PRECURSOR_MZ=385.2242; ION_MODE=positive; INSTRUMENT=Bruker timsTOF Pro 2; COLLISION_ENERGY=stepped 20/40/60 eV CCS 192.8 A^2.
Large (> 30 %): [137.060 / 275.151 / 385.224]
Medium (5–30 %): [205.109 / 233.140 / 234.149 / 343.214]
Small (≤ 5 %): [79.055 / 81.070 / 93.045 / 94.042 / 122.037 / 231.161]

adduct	[M+H]+
formula	C21H28N4O3
precursor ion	C21H29N4O3+
fragments	275.151 C14H19N4O2+, 234.149 C14H20NO2+, 233.140 C12H17N4O+, 205.109 C10H13N4O+, 137.060 C8H9O2+
smiles	CCc1cc(C)c(C(=O)N2CCCC(N(Cc3cncnc3)C(C)=O)CC2)o1
